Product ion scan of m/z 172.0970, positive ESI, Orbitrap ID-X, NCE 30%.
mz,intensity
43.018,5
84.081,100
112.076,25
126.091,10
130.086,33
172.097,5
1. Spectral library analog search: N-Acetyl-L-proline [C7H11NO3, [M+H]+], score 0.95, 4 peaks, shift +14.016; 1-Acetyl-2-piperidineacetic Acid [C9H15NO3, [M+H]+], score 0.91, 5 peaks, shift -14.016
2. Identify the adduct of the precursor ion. [M+H]+
3. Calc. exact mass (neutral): 171.0895
4. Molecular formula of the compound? C8H13NO3
5. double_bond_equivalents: 3
6. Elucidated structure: CC(=O)N1CCC(C)(C(=O)O)C1
